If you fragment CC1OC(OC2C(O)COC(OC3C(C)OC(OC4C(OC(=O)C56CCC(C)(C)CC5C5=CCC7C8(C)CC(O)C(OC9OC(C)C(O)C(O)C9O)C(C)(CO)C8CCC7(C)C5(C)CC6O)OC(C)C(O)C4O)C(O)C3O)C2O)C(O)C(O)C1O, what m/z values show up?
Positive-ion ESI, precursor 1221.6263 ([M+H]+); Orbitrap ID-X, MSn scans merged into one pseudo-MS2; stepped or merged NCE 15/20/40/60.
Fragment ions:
293.1234 (100), 239.0914 (42), 487.3417 (35), 111.0438 (30), 83.0489 (29), 85.0282 (26), 257.1020 (22), 651.4102 (21), 469.3312 (20), 279.1074 (16), 129.0545 (15), 119.0853 (15), 71.0489 (14), 275.1126 (14), 145.1011 (13), 451.3218 (13), 225.0751 (11), 95.0852 (10), 187.1481 (10), 147.0653 (9)
